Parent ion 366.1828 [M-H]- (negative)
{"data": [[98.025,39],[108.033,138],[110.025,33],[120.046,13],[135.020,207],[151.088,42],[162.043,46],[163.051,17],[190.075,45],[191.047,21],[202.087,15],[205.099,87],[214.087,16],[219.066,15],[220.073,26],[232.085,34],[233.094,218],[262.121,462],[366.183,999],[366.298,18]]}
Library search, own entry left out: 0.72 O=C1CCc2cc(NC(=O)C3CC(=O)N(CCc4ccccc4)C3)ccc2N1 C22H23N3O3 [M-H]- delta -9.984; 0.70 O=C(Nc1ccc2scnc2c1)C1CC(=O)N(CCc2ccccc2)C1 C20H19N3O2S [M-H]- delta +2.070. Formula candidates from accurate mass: C16H28F3N3OS (-1.2 ppm), C21H25N3O3 (+1.3 ppm), C21H25F4N (-6.1 ppm), C13H26FN5O6 (+9.2 ppm), C18H26F5NO (-9.2 ppm); 49 CHNOPSFCl formulas within 10 ppm. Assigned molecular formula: C21H25N3O3. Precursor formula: C21H24N3O3-. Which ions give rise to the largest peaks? 262.121 C13H16N3O3-; 233.094 C12H13N2O3-; 205.099 C11H13N2O2-; 135.020 C6H3N2O2-; 108.033 C5H4N2O-. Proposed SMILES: CCCn1cc(NC(=O)C2CC(=O)N(CCc3ccccc3)C2)ccc1=O. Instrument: Bruker timsTOF Pro 2. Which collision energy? 20/40/60 eV combined. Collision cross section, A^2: 198.9.
